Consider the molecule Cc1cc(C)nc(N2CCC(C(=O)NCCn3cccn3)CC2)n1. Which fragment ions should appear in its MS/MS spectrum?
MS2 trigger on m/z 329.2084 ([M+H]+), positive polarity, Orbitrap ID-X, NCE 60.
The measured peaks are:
112.0754 [0.08]; 124.0866 [0.07]; 136.0867 [1.00]; 162.1025 [0.38]; 188.1181 [0.08]; 190.1337 [0.39]; 200.1182 [0.21]; 218.1287 [0.10]
